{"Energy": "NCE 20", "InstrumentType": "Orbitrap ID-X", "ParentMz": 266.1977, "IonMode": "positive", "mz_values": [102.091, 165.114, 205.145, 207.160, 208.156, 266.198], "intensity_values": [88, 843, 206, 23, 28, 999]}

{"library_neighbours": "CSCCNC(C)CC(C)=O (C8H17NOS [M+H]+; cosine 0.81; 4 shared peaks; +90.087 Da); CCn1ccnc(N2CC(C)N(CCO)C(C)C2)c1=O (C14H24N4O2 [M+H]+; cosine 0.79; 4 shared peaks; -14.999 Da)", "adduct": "[M+H]+", "candidate_formulas": "C13H23N5O (+0.6 ppm), C10H24FN5O2 (-3.7 ppm)", "formula": "C13H23N5O", "precursor_ion": "C13H24N5O+", "fragments": "205.145 C11H17N4+; 165.114 C8H13N4+; 102.091 C5H12NO+", "groups": "alcohol; tertiary amine; piperazine", "smiles": "CC1CN(c2nnc(C)c(C)n2)CC(C)N1CCO"}
